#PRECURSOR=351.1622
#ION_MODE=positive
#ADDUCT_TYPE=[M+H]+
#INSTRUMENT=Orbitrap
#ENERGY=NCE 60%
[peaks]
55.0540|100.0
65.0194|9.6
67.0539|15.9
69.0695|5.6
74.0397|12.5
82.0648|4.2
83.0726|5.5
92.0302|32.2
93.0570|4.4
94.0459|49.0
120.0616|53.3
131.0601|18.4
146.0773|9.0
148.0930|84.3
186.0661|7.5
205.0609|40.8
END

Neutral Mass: 350.1554
Precursor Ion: C17H21F2N4O2+
Fragments: 148.0930 C7H12F2N+, 120.0616 C5H8F2N+, 94.0459 C3H6F2N+, 92.0302 C3H4F2N+, 55.0540 C4H7+
Formula: C17H20F2N4O2
Rdbe: 9
Groups: amide, tertiary amine, pyridine, piperidine
Smiles: Cc1cc(-c2nc(C(=O)NC3CCN(CC(F)F)CC3)co2)ccn1
